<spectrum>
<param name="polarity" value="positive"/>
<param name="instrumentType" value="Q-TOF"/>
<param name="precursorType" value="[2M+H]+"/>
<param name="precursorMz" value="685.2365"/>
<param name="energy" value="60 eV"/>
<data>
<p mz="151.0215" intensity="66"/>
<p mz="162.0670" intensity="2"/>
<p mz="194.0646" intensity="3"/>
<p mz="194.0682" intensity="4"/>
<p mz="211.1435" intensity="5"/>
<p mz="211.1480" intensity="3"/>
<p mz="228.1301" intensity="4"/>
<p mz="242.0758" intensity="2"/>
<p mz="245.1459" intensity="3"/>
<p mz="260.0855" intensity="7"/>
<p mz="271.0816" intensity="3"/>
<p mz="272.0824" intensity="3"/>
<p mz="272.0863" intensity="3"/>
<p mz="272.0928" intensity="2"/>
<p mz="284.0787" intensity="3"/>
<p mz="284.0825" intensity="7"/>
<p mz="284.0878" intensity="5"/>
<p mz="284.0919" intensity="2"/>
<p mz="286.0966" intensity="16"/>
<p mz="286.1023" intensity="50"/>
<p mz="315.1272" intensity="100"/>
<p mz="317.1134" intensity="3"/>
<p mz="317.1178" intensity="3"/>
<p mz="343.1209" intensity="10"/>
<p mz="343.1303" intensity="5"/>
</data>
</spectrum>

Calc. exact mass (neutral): 342.1150
Predicted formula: C17H18N4O2S
Annotated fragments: 315.1272 C16H19N4OS+, 286.1023 C15H16N3OS+, 151.0215 C8H7OS+
Any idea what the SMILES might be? CSc1ccccc1C(=O)Nc1ccc(N2CCNC(=O)C2)nc1
